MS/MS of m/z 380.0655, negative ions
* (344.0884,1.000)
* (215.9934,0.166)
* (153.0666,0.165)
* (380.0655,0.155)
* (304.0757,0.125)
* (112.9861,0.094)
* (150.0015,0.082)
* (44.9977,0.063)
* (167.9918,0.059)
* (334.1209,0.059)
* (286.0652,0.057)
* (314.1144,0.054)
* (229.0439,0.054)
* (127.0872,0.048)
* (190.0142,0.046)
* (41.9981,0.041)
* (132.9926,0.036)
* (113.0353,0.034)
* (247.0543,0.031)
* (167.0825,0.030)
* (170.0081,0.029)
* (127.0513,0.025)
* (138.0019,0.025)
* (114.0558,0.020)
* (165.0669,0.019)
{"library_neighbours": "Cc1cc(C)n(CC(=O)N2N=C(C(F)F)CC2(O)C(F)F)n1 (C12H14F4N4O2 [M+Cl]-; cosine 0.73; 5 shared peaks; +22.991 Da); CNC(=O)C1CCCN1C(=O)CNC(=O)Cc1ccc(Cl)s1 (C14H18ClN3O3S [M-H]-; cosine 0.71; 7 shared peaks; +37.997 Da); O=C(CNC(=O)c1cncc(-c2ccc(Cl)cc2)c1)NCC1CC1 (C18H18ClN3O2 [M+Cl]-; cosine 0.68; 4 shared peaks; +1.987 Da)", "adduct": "[M+Cl]-", "candidate_formulas": "C12H11F4N7O (-0.1 ppm), C14H17F2N3O3S (+0.7 ppm), C11H16ClN7O4 (+2.5 ppm), C19H14F3NO2 (-4.5 ppm); 40 CHNOPSFCl formulas within 5 ppm", "formula": "C14H17F2N3O3S", "precursor_ion": "C14H17ClF2N3O3S-", "fragments": "344.0884 C14H16F2N3O3S-, 215.9934 C8H4F2NO2S-, 153.0666 C7H9N2O2-", "diagnostic_ions": "41.9981 = cyanate", "rdbe": "7", "groups": "amide, pyrrolidine, thiophene", "smiles": "CNC(=O)C1CCCN1C(=O)CNC(=O)c1ccsc1C(F)F", "instrument": "Orbitrap ID-X, MSn scans merged into one pseudo-MS2", "collision_energy": "merged NCE 15/20/40/60"}
